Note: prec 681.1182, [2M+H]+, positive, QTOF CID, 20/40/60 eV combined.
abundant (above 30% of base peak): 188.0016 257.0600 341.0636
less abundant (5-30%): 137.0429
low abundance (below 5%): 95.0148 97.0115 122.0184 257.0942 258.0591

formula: C14H16N2O4S2
smiles: C1CCC(c2cccs2)N1C(=O)c1coc(S(=O)(=O)NC)c1
